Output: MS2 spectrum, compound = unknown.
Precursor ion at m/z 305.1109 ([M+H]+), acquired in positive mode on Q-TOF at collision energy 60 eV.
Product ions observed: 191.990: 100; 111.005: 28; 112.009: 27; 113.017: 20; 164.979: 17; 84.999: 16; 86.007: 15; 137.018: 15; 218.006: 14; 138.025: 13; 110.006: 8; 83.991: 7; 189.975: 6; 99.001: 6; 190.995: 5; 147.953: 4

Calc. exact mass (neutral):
304.1028
Precursor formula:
C11H21N4O2S2+
Formula:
C11H20N4O2S2
Total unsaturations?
4
Functional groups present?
secondary amine; sulfonamide; piperidine; thiazole
What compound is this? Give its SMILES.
CC(C)NC1CCN(c2ncc(S(N)(=O)=O)s2)CC1
